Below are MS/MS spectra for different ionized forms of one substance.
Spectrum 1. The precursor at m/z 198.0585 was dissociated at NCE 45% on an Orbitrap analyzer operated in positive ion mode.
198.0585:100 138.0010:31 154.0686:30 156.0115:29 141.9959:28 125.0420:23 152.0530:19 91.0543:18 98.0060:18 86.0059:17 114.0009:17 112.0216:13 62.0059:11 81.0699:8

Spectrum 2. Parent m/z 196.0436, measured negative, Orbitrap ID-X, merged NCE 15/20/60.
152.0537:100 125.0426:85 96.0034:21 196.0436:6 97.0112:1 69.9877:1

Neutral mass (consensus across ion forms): 197.0512 from 198.0585 as [M+H]+; 197.0509 from 196.0436 as [M-H]-
Which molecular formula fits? C9H11NO2S
MS2 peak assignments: from the [M-H]- precursor, 152.0537 C8H10NS-, 96.0034 C5H4S-
Best-matching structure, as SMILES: O=C(O)c1scnc1C1CCCC1
